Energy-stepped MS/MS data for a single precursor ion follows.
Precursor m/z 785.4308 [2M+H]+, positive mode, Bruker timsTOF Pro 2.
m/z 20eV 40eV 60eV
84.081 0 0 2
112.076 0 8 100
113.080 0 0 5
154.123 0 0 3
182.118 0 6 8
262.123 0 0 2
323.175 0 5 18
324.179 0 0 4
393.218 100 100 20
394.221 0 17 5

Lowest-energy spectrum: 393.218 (C24H29N2O3+) on top. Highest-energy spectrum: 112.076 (C6H10NO+) on top.
List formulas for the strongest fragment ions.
393.218 C24H29N2O3+, 323.175 C20H23N2O2+, 112.076 C6H10NO+
Which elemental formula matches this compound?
C24H28N2O3
Compound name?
N-[3-(2,3-dihydro-1-benzofuran-5-yl)phenyl]-1-(2-methylpropanoyl)piperidine-4-carboxamide
Structure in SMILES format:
O=C(C(C)C)N1CCC(C(=O)Nc2cccc(-c3ccc4c(c3)CCO4)c2)CC1
